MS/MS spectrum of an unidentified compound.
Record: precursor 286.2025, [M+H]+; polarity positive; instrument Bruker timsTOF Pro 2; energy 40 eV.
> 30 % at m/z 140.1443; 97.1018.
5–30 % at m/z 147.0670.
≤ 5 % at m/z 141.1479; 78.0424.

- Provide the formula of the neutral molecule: C16H23N5
- Which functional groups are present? tertiary amine, benzene ring
- Structure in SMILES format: CN(Cc1nnnn1-c1ccccc1)C1CCCCCC1
